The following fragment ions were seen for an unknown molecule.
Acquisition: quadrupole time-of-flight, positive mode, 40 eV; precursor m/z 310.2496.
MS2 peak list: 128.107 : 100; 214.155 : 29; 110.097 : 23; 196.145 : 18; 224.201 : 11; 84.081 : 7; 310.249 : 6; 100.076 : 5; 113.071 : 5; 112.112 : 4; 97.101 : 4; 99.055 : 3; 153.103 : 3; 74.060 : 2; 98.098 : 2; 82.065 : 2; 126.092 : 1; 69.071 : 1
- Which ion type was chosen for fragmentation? [M+H]+
- Chemical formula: C17H31N3O2
- Give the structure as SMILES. O=C1NCCN1C1CCCN(CCOC2CCCCCC2)C1
